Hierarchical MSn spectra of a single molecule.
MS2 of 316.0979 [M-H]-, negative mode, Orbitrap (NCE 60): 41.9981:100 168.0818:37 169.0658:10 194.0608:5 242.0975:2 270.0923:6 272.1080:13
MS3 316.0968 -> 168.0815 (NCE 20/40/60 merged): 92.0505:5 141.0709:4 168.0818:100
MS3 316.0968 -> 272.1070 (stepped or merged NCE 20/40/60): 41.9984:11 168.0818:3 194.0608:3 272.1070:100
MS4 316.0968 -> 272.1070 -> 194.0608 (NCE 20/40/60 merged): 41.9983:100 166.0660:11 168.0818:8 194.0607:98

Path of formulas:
C20H14NO3- -(C8H4O3)-> C12H10N-
C20H14NO3- -(CO2)-> C19H14NO- -(C6H6)-> C13H8NO-
FORMULA: C20H15NO3
SMILES: O=C(O)c1ccccc1C(=O)Nc1ccc(-c2ccccc2)cc1
NAME: Kartogenin
